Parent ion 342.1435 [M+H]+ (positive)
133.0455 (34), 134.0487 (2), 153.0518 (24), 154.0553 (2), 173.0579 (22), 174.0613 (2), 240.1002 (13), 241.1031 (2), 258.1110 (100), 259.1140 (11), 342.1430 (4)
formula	C16H18F3N3O2
smiles	FC(F)(F)c1cccc(CCN2CC(O)CC2c2nc(C)no2)c1
name	(3S,5R)-5-(3-methyl-1,2,4-oxadiazol-5-yl)-1-{2-[3-(trifluoromethyl)phenyl]ethyl}pyrrolidin-3-ol
instrument	Bruker timsTOF Pro 2
collision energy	stepped 20/40/60 eV
